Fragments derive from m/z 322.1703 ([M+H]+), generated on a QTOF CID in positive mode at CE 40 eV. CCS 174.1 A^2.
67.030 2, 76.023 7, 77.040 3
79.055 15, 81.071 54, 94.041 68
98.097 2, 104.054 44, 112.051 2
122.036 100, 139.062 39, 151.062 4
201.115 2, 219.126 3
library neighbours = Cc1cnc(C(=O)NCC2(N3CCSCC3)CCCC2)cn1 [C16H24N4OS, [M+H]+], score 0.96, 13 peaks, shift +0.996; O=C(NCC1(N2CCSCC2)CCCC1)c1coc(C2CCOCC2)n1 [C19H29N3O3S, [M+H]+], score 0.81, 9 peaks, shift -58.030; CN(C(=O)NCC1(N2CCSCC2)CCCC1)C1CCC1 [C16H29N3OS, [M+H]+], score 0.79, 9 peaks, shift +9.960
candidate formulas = C15H23N5OS (+2.2 ppm), C10H18F3N9 (-2.2 ppm), C14H28ClN3OS (-3.5 ppm), C17H24ClN3O (+7.0 ppm), C7H22ClF2N9O (+8.2 ppm); 26 CHNOPSFCl formulas within 10 ppm
formula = C15H23N5OS
smiles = Nc1nccnc1C(=O)NCC1(N2CCSCC2)CCCC1
